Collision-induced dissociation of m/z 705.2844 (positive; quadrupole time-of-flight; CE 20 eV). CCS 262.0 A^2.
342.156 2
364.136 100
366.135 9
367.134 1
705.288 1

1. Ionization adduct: [2M+Na]+
2. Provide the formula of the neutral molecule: C17H24FNO3S
